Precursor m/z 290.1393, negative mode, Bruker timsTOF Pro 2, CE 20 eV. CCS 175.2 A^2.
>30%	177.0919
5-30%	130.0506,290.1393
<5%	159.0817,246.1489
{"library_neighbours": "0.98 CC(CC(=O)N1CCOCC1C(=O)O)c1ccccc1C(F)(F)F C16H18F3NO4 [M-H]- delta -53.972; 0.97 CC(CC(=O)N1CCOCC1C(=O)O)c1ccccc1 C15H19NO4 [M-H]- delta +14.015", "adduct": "[M-H]-", "neutral_mass": "291.1471", "formula": "C16H21NO4", "fragments": "130.0506 C5H8NO3-", "rdbe": "7", "smiles": "Cc1ccc(CCC(=O)N2CCOCC2C(=O)O)c(C)c1"}
